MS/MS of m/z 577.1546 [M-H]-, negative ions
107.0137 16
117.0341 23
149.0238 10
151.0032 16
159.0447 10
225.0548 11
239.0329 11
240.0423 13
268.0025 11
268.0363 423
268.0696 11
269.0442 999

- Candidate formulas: C32H29ClF2N2O2S (+2.2 ppm), C27H30O14 (-2.9 ppm), C23H35ClN4O7S2 (-2.9 ppm), C29H24F6N2O4 (-3.7 ppm); 401 CHNOPSFCl formulas within 5 ppm
- Formula: C27H30O14
- Name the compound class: Flavonoid glycosides
- Notes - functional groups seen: phenol, alcohol, glycoside, benzene ring
- Elucidated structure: CC1OC(Oc2ccc(-c3cc(=O)c4c(O)cc(OC5OC(CO)C(O)C(O)C5O)cc4o3)cc2)C(O)C(O)C1O
- Which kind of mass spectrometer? Orbitrap ID-X
- Energy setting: NCE 60
